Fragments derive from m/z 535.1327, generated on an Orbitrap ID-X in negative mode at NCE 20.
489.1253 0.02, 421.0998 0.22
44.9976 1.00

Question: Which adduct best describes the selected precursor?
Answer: [M+HCOO]-
Question: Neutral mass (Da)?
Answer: 490.1345
Question: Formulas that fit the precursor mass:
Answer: C22H26N4O5S2 (+0.1 ppm), C17H31Cl2F3O8 (-0.6 ppm), C18H26ClF3N2O8 (+3.1 ppm), C23H27N2O6PS (+3.6 ppm), C21H28ClF5O3S (-4.7 ppm); 223 CHNOPSFCl formulas within 5 ppm
Question: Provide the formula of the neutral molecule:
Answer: C22H26N4O5S2
Question: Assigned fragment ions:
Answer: 421.0998 C18H21N4O4S2-
Question: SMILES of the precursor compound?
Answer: Cc1ccc(CNC(=O)C2CCN(S(=O)(=O)c3cc(-c4noc(C5CC5)n4)sc3C)CC2)o1
